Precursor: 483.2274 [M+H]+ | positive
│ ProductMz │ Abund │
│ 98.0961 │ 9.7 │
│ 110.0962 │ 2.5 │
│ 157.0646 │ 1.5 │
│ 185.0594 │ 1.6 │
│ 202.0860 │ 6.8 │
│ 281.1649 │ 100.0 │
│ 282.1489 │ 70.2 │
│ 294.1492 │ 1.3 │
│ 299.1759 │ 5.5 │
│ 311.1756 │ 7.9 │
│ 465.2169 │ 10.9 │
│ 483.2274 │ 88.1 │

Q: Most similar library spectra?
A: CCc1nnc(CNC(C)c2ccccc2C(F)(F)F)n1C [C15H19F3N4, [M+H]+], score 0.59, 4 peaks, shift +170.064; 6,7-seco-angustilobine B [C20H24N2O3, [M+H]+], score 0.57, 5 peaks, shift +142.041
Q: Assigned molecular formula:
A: C30H30N2O4
Q: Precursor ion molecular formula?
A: C30H31N2O4+
Q: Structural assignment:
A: O=C(COc1ccc2ccccc2c1)NC1CCCCC1NC(=O)COc1ccc2ccccc2c1
Q: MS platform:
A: Orbitrap ID-X
Q: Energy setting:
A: NCE 20%
